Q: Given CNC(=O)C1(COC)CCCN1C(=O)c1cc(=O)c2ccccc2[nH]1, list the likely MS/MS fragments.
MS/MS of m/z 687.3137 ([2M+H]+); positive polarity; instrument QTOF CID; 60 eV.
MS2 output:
intense (above 30% of base peak): 285.124 | moderate (5-30%): 114.092,144.045,312.134 | faint (below 5%): 172.040,257.128,282.123
